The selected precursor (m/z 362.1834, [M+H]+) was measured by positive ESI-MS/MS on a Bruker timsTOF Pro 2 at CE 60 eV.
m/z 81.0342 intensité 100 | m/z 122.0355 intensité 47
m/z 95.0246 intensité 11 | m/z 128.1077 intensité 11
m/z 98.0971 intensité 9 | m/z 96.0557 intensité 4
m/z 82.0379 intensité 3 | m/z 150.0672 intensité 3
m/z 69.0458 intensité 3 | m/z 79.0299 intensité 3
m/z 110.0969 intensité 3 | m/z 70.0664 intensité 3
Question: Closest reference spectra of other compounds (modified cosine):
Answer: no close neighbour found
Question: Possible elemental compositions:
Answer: C13H30F2N3O2PS (-0.9 ppm), C17H23N5O4 (+3.1 ppm), C13H28FNO9 (+3.6 ppm), C14H27ClF3N3O2 (+4.8 ppm), C11H28ClN5O6 (+9.2 ppm); 54 CHNOPSFCl formulas within 10 ppm
Question: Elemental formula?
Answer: C17H23N5O4
Question: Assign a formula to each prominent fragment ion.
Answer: 128.1077 C7H14NO+, 122.0355 C5H4N3O+, 98.0971 C6H12N+, 95.0246 C4H3N2O+, 81.0342 C5H5O+
Question: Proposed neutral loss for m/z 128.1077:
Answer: C10H10N4O3
Question: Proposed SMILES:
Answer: CC1CN(C(=O)Cn2cc(NC(=O)NCc3ccco3)cn2)CC(C)O1
